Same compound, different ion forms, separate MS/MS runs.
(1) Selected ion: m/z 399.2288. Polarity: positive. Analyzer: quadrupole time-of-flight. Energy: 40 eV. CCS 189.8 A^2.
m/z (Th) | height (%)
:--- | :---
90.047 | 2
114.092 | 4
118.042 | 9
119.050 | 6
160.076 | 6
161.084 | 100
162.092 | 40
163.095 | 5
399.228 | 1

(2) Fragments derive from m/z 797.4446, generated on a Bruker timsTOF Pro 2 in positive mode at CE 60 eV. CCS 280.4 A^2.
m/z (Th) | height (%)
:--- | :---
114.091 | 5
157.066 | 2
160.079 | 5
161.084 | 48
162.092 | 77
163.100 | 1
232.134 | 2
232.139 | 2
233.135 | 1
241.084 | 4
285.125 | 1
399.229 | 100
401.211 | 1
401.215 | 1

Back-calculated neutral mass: 398.2215 from 399.2288 as [M+H]+, 398.2187 from 797.4446 as [2M+H]+.
1. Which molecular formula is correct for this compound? C23H30N2O4
2. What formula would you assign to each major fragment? from the [2M+H]+ precursor, 399.229 C23H31N2O4+; 162.092 C10H12NO+; 114.091 C6H12NO+
3. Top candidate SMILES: COc1ccc(OCCNC(=O)c2ccc(CN3CC(C)OC(C)C3)cc2)cc1
